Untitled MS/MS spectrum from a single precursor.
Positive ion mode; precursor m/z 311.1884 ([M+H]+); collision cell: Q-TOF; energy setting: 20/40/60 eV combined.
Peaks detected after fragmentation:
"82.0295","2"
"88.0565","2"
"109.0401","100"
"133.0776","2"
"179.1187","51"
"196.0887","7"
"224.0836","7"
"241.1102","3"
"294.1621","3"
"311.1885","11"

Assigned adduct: [M+H]+. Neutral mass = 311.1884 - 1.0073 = 310.1811 Da.
We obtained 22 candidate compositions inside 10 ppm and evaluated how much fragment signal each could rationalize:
C17H27ClN2O -0.2 ppm, 99%
C15H23FN4O2 +2.0 ppm, 100%
C18H22N4O +5.7 ppm, 99%
Both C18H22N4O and C15H23FN4O2 rationalize the MS/MS pattern to the same extent, and the correct formula is C15H23FN4O2 (+2.0 ppm, RDBE 6).
Product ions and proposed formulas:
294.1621 C15H21FN3O2+, loss of ammonia (H3N)
224.0836 C10H11FN3O2+, loss of C5H13N
196.0887 C9H11FN3O+, loss of C6H13NO
109.0401 C5H5N2O+, loss of C10H19FN2O
Note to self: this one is CCC(CC)n1ncc(C(=O)N2CC(F)CC2C(N)=O)c1C, C15H23FN4O2.
